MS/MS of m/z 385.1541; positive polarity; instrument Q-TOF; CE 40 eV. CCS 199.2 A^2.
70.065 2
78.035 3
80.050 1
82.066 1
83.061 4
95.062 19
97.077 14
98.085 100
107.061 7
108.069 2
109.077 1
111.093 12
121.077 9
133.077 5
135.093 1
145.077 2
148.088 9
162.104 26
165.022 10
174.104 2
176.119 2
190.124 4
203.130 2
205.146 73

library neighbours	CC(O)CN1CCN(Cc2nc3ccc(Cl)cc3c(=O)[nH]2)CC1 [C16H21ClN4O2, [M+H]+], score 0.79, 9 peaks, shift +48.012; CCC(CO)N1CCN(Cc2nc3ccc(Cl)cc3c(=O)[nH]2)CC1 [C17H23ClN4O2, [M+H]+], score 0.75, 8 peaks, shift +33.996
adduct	[M+H]+
neutral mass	384.1465
candidate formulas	C15H30FN2O2PS2 (-0.6 ppm), C19H21ClN6O (+0.7 ppm), C22H25O4P (-5.8 ppm), C19H26ClFN2OS (+7.8 ppm); 117 CHNOPSFCl formulas within 10 ppm
formula	C19H21ClN6O
precursor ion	C19H22ClN6O+
fragments	98.085 C5H10N2+, 97.077 C5H9N2+, 95.062 C5H7N2+
groups	tertiary amine; benzene ring; pyridine; piperazine; aryl chloride
smiles	Nc1cc(CN2CCN(Cc3nc(-c4ccc(Cl)cc4)no3)CC2)ccn1
name	4-[(4-{[3-(4-chlorophenyl)-1,2,4-oxadiazol-5-yl]methyl}piperazin-1-yl)methyl]pyridin-2-amine
